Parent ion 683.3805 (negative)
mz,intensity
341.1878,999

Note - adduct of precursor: [2M-H]-
Write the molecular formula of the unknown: C20H26N2O3
Identify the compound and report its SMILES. O=C(O)c1cccc(NC2CCN(C(=O)C(C3CC3)C3CC3)CC2)c1
Library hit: 3-{[1-(2,2-dicyclopropylacetyl)piperidin-4-yl]amino}benzoic acid
Which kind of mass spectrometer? Bruker timsTOF Pro 2
Collision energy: 40 eV
Collision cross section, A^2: 271.3
